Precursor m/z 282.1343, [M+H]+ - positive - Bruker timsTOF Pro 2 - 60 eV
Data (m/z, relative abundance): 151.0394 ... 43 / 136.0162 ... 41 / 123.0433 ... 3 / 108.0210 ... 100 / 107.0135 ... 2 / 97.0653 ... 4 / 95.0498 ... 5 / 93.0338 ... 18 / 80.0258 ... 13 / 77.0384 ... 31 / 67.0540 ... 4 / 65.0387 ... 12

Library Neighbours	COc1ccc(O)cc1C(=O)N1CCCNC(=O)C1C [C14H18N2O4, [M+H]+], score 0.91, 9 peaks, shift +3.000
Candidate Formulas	C15H23NS2 (-0.6 ppm), C10H15F4N5 (+2.4 ppm), C14H19NO5 (+2.5 ppm), C15H20FNOS (+7.3 ppm), C14H20ClN3O (-8.8 ppm); 16 CHNOPSFCl formulas within 10 ppm
Formula	C14H19NO5
Fragments	151.0394 C8H7O3+; 108.0210 C6H4O2+; 97.0653 C6H9O+; 95.0498 C6H7O+; 93.0338 C6H5O+; 80.0258 C5H4O+; 77.0384 C6H5+; 65.0387 C5H5+
Smiles	COc1cccc(C(=O)NCC2(O)CCOC2C)c1O
